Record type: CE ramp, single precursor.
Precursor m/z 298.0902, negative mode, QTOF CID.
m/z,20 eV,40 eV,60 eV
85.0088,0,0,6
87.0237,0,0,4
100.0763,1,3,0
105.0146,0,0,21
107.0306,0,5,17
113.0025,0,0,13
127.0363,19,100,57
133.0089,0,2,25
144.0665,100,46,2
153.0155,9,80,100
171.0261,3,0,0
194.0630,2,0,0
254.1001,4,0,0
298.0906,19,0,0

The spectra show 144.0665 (C6H10NO3-) as the strongest signal at low energy, with 153.0155 (C8H3F2O-) taking its place at high energy.
1. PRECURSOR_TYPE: [M-H]-
2. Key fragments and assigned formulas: 153.0155 C8H3F2O-, 144.0665 C6H10NO3-, 133.0089 C8H2FO-, 127.0363 C7H5F2-, 113.0025 C8HO-, 107.0306 C7H4F-, 105.0146 C7H2F-
3. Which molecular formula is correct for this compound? C14H15F2NO4
4. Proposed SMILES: O=C(O)CC1CN(C(=O)Cc2cccc(F)c2F)CCO1
